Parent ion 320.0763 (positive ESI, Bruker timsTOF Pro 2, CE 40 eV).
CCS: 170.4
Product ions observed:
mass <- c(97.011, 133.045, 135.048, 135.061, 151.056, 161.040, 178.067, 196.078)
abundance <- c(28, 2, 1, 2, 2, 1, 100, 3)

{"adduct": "[M+H]+", "neutral_mass": "319.0678", "formula": "C16H14FNO3S", "precursor_ion": "C16H15FNO3S+", "smiles": "O=C(O)c1ccc(F)c2c1CN(C(=O)Cc1ccsc1)CC2", "name": "5-fluoro-2-[2-(thiophen-3-yl)acetyl]-1,2,3,4-tetrahydroisoquinoline-8-carboxylic acid"}
